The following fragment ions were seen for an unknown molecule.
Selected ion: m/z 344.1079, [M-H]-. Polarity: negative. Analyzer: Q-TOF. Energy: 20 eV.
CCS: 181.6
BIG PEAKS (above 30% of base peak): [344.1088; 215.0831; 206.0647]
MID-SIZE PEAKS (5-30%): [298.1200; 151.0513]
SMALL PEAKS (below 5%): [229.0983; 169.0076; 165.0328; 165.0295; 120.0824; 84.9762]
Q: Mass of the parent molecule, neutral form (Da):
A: 345.1147
Q: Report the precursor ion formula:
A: C17H18N3O3S-
Q: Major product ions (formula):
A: 298.1200 C16H16N3O3-, 215.0831 C12H11N2O2-, 206.0647 C11H12NOS-
Q: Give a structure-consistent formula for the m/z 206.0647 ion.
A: C11H12NOS-
Q: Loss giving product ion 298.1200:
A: CH2S
Q: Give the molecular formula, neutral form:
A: C17H19N3O3S
Q: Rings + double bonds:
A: 10
Q: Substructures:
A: amide, thioether, benzene ring
Q: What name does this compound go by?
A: N-(2,3-dimethylphenyl)-3-(3-methyl-1,2-oxazole-5-carbonyl)-1,3-thiazolidine-4-carboxamide
Q: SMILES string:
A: Cc1cc(C(=O)N2CSCC2C(=O)Nc2cccc(C)c2C)on1
